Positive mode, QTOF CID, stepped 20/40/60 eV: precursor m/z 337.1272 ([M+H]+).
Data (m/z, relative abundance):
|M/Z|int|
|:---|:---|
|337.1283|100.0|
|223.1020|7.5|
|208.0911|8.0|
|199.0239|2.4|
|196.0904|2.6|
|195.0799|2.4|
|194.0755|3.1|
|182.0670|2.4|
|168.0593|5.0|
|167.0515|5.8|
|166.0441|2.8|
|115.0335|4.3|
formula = C14H20N6S2
smiles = CCc1nsc(Sc2nnc(C3CCCNC3)n2C2CC2)n1
name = 3-{4-cyclopropyl-5-[(3-ethyl-1,2,4-thiadiazol-5-yl)sulfanyl]-4H-1,2,4-triazol-3-yl}piperidine
